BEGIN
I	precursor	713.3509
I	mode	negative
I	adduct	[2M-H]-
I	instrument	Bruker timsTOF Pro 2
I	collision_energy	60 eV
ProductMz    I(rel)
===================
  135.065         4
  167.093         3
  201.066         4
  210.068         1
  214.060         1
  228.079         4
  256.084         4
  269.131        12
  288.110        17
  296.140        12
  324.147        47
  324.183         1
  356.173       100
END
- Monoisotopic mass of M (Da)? 357.1801
- what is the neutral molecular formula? C18H23N5O3
- Which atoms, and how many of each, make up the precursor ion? C36H45N10O6-
- What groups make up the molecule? amide; methoxy; pyridine; pyrrolidine
- Suggested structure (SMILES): C1(OC)CN(C(=O)c2ccc(OC3CCCC3)nc2)CC1c1c[nH]nn1
